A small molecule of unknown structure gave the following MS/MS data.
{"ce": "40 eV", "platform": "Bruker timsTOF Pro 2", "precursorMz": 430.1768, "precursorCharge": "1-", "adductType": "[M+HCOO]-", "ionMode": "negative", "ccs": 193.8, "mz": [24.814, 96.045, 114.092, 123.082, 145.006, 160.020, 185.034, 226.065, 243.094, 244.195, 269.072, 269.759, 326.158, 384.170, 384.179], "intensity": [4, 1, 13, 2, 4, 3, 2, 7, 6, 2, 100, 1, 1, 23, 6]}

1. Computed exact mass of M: 385.1784
2. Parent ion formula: C17H28N5O6S-
3. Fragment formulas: 384.170 C16H26N5O4S-, 269.072 C10H13N4O3S-, 226.065 C9H12N3O2S-, 145.006 C4H5N2O2S-, 114.092 C6H12NO-
4. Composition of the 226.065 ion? C9H12N3O2S-
5. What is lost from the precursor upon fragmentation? CH2O2 (formic acid from the adduct) to 384.170
6. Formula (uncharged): C16H27N5O4S
7. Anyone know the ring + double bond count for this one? 6
8. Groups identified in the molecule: sulfonamide, urea, piperidine, pyrazole
9. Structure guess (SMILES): CC1COCCCN1C(=O)NC1CCN(S(=O)(=O)c2cnn(C)c2)CC1
10. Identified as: 3-methyl-N-{1-[(1-methyl-1H-pyrazol-4-yl)sulfonyl]piperidin-4-yl}-1,4-oxazepane-4-carboxamide
